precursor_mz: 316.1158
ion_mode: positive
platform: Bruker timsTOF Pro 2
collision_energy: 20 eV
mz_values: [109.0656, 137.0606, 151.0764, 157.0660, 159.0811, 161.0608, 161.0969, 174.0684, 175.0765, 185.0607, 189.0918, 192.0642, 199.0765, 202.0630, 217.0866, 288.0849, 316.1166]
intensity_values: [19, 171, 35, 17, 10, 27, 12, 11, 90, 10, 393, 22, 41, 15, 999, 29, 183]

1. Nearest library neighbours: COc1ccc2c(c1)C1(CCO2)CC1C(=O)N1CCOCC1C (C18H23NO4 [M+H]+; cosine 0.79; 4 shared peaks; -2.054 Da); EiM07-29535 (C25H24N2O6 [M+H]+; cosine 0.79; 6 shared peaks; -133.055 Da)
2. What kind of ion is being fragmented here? [M+H]+
3. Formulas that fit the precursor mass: C15H16F3NO3 (+0.9 ppm), C12H21Cl2F2N3 (+1.5 ppm), C10H14FN7O4 (-1.9 ppm), C12H17F4NO4 (-2.7 ppm), C18H15F2NO2 (+4.6 ppm); 48 CHNOPSFCl formulas within 10 ppm
4. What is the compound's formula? C15H16F3NO3
5. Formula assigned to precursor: C15H17F3NO3+
6. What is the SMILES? COc1ccc2c(c1)C1(CCO2)CC1C(=O)NCC(F)(F)F
